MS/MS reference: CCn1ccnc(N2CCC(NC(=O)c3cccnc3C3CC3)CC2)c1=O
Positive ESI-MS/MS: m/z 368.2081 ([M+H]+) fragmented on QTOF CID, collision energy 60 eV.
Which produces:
ABUNDANT [30-100%]	117.058; 118.066; 152.082; 124.051; 91.055; 146.061; 150.067; 97.040
Ion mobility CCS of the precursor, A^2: 190.7
